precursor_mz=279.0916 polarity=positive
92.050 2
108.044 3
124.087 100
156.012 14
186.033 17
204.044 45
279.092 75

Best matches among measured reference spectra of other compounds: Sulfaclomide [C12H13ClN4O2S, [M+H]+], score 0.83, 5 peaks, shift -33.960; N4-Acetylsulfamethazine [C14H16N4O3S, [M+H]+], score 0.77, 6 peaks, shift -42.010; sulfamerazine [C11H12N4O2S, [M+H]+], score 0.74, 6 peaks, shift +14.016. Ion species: [M+H]+. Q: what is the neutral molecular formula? C12H14N4O2S. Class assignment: Benzene and substituted derivatives / Benzenesulfonamides. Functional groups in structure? aniline nitrogen; sulfonamide; benzene ring; pyrimidine. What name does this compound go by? Sulfisomidine. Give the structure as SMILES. Cc1cc(NS(=O)(=O)c2ccc(N)cc2)nc(C)n1. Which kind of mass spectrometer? Orbitrap ID-X. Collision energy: 20% (normalized).
